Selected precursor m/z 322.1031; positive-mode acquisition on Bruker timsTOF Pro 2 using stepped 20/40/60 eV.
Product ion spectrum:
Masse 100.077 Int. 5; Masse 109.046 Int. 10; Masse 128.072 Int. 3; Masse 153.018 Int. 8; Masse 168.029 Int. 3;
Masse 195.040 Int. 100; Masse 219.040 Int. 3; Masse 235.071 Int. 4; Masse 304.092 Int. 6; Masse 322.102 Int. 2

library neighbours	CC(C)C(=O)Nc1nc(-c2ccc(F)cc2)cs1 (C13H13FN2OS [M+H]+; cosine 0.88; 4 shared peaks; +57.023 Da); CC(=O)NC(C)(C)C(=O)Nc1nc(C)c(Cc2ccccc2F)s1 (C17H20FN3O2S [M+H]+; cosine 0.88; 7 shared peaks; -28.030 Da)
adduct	[M+H]+
candidate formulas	C7H18ClF2N7OS (+2.5 ppm), C15H16FN3O2S (+3.4 ppm), C8H21Cl2N5O4 (-3.8 ppm), C8H17F2N3O8 (-7.9 ppm); 63 CHNOPSFCl formulas within 10 ppm
formula	C15H16FN3O2S
fragments	304.092 C15H15FN3OS+; 235.071 C12H12FN2S+; 195.040 C9H8FN2S+; 109.046 C7H6F+; 100.077 C5H10NO+
diagnostic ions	109.046 = fluorobenzyl
rdbe	9
groups	amide, benzene ring, thiazole, aryl fluoride
smiles	CC(=O)NC(C)(C)C(=O)Nc1nc(-c2ccc(F)cc2)cs1
